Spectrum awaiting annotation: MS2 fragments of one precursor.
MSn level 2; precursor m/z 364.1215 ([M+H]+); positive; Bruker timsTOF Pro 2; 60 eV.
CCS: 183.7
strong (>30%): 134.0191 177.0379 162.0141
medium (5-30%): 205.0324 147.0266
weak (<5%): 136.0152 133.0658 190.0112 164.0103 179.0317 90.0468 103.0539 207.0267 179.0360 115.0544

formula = C18H21NO5S
groups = carboxylic acid, amide, methoxy, benzene ring, thiophene
smiles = COc1ccc2sc(C(=O)N(CC(=O)O)C3CCOCC3)c(C)c2c1
